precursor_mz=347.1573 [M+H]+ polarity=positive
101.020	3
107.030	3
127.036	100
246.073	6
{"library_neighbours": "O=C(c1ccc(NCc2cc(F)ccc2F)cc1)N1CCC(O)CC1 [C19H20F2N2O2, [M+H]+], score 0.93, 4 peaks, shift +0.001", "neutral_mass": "346.1493", "formula": "C19H20F2N2O2", "fragments": "246.073 C14H10F2NO+; 127.036 C7H5F2+", "name": "4-{[(2,3-difluorophenyl)methyl]amino}-N-(oxan-4-yl)benzamide", "smiles": "O=C(NC1CCOCC1)c1ccc(NCc2cccc(F)c2F)cc1", "instrument": "Bruker timsTOF Pro 2", "collision_energy": "60 eV", "ccs": "188.1"}
